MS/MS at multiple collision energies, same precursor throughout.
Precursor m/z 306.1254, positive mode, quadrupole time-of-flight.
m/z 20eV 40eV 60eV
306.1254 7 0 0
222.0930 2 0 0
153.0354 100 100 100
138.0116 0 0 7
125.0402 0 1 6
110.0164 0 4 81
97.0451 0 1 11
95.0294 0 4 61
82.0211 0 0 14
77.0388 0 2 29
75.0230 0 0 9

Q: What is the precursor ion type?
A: [M+H]+
Q: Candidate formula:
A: C15H16FN3O3
Q: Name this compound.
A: 3-[1-(2-fluoro-4-methoxybenzoyl)pyrrolidin-2-yl]-5-methyl-1,2,4-oxadiazole
Q: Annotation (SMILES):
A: COc1ccc(C(=O)N2CCCC2c2noc(C)n2)c(F)c1
